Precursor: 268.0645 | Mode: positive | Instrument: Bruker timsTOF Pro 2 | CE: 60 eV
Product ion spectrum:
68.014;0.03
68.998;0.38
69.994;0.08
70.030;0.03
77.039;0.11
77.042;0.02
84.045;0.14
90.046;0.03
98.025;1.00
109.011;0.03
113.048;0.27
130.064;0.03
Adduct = [M+H]+
Formula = C12H13NO4S
Smiles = COc1cc(CS(=O)(=O)c2ccccc2C)on1
